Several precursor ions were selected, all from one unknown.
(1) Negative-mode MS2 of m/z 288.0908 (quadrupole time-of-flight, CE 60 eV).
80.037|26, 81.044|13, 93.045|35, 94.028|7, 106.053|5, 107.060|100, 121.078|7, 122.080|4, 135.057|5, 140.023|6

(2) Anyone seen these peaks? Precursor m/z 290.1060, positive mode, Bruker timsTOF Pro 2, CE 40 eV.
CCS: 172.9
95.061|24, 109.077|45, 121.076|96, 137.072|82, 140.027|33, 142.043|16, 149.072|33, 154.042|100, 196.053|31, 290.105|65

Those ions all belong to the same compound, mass 289.0981 from 288.0908 as [M-H]-, 289.0987 from 290.1060 as [M+H]+.
Formula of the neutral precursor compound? C15H16ClN3O
Which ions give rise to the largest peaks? from the [M+H]+ precursor, 154.042 C8H9ClN+, 140.027 C7H7ClN+, 137.072 C7H9N2O+, 121.076 C7H9N2+, 109.077 C6H9N2+
Tentative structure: Cc1cc(NC(=O)C2CCc3nccn3C2)ccc1Cl
Proposed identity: N-(4-chloro-3-methylphenyl)-5H,6H,7H,8H-imidazo[1,2-a]pyridine-6-carboxamide
